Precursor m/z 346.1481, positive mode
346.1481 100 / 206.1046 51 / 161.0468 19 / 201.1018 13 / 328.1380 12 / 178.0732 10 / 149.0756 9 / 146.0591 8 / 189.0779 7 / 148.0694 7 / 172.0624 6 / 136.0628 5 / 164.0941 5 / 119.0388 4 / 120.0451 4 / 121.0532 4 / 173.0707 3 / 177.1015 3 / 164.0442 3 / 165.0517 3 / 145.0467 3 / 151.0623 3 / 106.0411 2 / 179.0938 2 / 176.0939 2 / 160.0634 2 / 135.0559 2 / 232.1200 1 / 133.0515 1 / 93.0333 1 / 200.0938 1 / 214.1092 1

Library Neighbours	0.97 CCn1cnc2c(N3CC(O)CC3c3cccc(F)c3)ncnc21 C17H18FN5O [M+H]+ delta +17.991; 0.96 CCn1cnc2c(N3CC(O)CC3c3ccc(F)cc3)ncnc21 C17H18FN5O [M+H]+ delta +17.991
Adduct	[M+H]+
Candidate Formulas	C17H17F2N5O (+2.0 ppm), C13H25F2NO5S (-3.8 ppm), C11H28ClN5OS2 (-4.5 ppm), C11H19F4N5O3 (-4.6 ppm), C10H20N9O3P (-5.4 ppm); 57 CHNOPSFCl formulas within 10 ppm
Formula	C17H17F2N5O
Fragments	328.1380 C17H16F2N5+, 206.1046 C9H12N5O+, 178.0732 C7H8N5O+, 161.0468 C7H5N4O+, 149.0756 C10H10F+
Smiles	CCn1cnc2c(N3CC(O)CC3c3ccc(F)c(F)c3)ncnc21
Instrument	Bruker timsTOF Pro 2
Collision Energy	20/40/60 eV combined
Ccs	177.2
